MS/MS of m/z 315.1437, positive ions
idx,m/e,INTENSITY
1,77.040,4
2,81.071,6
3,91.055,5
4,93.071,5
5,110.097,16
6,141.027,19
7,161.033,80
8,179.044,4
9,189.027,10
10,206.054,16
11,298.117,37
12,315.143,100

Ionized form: [M+H]+. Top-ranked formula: C14H17F3N4O. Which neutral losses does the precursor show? H3N (ammonia) to 298.117. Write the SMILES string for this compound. Cc1cc(C(F)(F)F)nc(C(=O)N2CC(N)C3(CCC3)C2)n1. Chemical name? 6-[4-methyl-6-(trifluoromethyl)pyrimidine-2-carbonyl]-6-azaspiro[3.4]octan-8-amine. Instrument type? Bruker timsTOF Pro 2. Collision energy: stepped 20/40/60 eV. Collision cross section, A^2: 168.7.
